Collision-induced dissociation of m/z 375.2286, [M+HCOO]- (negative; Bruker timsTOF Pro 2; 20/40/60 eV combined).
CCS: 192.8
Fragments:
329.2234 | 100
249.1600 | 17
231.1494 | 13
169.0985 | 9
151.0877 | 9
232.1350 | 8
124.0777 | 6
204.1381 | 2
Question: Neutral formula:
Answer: C20H30N2O2
Question: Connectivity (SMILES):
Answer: O=C(NC1CC=CCC1)C1CCCCC1C(=O)NC1CC=CCC1
